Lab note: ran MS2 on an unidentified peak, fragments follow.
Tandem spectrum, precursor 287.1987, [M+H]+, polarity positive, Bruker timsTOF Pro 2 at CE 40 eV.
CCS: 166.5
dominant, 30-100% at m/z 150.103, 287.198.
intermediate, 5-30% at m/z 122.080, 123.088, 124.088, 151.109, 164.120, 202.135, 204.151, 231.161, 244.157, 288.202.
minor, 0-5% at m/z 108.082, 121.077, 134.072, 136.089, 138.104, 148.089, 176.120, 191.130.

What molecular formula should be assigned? C15H22N6. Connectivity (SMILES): CCc1nc(C)cc(N2CCC(c3nncn3C)CC2)n1. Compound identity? 2-ethyl-4-methyl-6-[4-(4-methyl-4H-1,2,4-triazol-3-yl)piperidin-1-yl]pyrimidine.
